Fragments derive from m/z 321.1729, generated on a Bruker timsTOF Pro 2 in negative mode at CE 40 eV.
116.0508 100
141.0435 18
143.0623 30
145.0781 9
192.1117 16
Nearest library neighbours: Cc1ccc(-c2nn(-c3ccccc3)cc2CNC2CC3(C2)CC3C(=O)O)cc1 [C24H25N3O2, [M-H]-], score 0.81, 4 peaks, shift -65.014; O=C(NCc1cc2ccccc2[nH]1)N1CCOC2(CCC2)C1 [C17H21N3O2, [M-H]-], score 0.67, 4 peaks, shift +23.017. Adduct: [M-H]-. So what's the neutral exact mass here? 322.1794. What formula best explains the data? C19H22N4O. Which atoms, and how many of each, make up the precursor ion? C19H21N4O-. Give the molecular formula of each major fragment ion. 145.0781 C9H9N2-; 143.0623 C9H7N2-; 116.0508 C8H6N-. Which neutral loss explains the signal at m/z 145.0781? C10H12N2O. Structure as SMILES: O=C(NCc1cc2ccccc2[nH]1)N1CCC(n2cccc2)CC1. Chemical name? N-[(1H-indol-2-yl)methyl]-4-(1H-pyrrol-1-yl)piperidine-1-carboxamide.
